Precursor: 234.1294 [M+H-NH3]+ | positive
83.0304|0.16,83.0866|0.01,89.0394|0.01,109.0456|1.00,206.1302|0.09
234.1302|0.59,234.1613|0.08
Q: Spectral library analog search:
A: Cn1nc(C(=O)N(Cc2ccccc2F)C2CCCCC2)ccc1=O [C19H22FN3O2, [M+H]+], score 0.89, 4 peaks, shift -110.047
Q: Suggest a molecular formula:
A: C14H19FN2O
Q: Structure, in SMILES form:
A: NC1CCCC(C(=O)NCc2cccc(F)c2)C1
Q: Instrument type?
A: Bruker timsTOF Pro 2
Q: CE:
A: stepped 20/40/60 eV
Q: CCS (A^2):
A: 153.1
